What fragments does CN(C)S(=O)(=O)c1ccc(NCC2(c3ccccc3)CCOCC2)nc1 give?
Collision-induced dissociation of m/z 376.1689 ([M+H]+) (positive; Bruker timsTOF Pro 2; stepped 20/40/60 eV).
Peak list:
n,m/z,Intensität %
1,91.054,66
2,93.045,5
3,94.052,3
4,105.070,5
5,106.052,2
6,111.056,3
7,115.055,7
8,117.070,8
9,127.054,2
10,128.062,8
11,129.070,33
12,131.086,11
13,142.078,7
14,145.102,7
15,157.007,13
16,157.102,7
17,159.023,3
18,202.065,19
19,214.065,3
20,376.170,100
CCS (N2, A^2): 188.9
